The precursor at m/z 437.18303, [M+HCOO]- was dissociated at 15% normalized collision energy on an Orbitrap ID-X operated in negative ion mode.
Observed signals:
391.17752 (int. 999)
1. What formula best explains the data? C22H24N4O3
2. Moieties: amide; methoxy; benzene ring; piperidine; pyrazole
3. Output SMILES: COc1ccccc1CNC(=O)C1CCCN(C(=O)c2ccc3[nH]ncc3c2)C1
